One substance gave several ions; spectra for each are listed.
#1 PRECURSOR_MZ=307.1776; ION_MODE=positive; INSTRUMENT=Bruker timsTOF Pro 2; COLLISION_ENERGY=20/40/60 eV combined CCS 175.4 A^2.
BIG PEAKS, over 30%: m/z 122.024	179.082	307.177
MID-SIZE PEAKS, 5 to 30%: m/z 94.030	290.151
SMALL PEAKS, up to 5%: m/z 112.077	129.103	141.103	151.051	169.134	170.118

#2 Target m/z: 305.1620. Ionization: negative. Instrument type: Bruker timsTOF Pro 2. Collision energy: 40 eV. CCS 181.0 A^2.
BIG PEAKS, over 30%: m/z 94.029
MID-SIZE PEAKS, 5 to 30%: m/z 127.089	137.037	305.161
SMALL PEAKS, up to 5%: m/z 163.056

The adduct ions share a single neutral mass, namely 306.1703 from 307.1776 as [M+H]+, 306.1693 from 305.1620 as [M-H]-.
- Which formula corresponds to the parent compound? C15H22N4O3
- Annotate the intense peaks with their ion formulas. from the [M-H]- precursor, 137.037 C6H5N2O2-; 127.089 C6H11N2O-; 94.029 C5H4NO-
- Give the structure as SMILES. NC(=O)C1CCN(CCCNC(=O)c2ccc(O)nc2)CC1
- What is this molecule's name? N-[3-(4-carbamoylpiperidin-1-yl)propyl]-6-hydroxypyridine-3-carboxamide
